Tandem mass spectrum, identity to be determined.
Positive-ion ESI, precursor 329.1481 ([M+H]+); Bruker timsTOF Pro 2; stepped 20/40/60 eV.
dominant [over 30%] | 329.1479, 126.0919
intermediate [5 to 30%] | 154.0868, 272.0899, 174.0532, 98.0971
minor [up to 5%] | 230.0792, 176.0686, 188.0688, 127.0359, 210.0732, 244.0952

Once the [M+H]+ adduct is accounted for, M = 329.1481 - 1.0073 = 328.1408 Da.
Mass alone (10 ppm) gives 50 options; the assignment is C16H19F3N2O2, error +2.9 ppm, RDBE 7.
Diagnostic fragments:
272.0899 C13H13F3NO2+, loss of C3H7N
230.0792 C11H11F3NO+, loss of C5H9NO
188.0688 C9H9F3N+, loss of C7H11NO2
176.0686 C8H9F3N+, loss of C8H11NO2
174.0532 C8H7F3N+, loss of C8H13NO2
154.0868 C8H12NO2+, loss of C8H8F3N
126.0919 C7H12NO+, loss of C9H8F3NO
98.0971 C6H12N+, loss of C10H8F3NO2
Cleavage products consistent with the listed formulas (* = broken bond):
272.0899 *C(=O)CCC(*)C(=O)Nc1ccc(C)c(C(F)(F)F)c1
176.0686 *Nc1ccc(C)c(C(F)(F)F)c1
174.0532 *Nc1ccc(C)c(C(F)(F)F)c1
154.0868 *C(=O)C1CCC(=O)N(CC)C1
These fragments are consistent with 1-ethyl-N-[4-methyl-3-(trifluoromethyl)phenyl]-6-oxopiperidine-3-carboxamide, C16H19F3N2O2 (CCN1CC(C(=O)Nc2ccc(C)c(C(F)(F)F)c2)CCC1=O).
Heads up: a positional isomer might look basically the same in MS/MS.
